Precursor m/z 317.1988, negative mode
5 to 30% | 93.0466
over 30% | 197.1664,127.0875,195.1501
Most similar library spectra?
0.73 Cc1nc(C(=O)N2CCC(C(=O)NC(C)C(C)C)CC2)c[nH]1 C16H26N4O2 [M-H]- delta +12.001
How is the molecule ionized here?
[M-H]-
Formula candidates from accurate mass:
C17H26N4O2 (+1.6 ppm), C14H27FN4O3 (-2.0 ppm), C15H25F3N4 (+9.3 ppm); 13 CHNOPSFCl formulas within 10 ppm
Formula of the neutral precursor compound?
C17H26N4O2
Parent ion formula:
C17H25N4O2-
Formula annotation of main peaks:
197.1664 C11H21N2O-; 195.1501 C11H19N2O-; 127.0875 C6H11N2O-
Substructure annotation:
amide; urea; pyridine; piperidine
Inferred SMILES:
CC(C)C(C)NC(=O)C1CCN(C(=O)Nc2ccncc2)CC1
Instrument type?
Bruker timsTOF Pro 2
CE:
60 eV
CCS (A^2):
178.8
